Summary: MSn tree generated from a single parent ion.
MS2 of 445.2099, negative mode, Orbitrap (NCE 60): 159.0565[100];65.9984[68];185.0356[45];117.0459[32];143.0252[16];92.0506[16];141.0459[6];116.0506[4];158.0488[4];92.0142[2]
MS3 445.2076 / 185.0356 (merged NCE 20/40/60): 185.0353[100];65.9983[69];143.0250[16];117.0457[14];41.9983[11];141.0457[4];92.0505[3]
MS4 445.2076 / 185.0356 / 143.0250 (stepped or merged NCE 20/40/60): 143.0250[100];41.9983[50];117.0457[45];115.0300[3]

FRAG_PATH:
C22H29N4O6-, minus C12H24N2O4 gives C10H5N2O2-, minus C2H2O gives C8H3N2O-
Question: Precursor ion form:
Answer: [M-H]-
Question: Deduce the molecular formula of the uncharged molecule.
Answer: C22H30N4O6
Question: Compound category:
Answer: Phenylcarbamic acid esters
Question: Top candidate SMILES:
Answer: CC(C)(C)OC(=O)Nc1ccc(-c2cc(C(=O)NCCCCCCC(=O)NO)no2)cc1
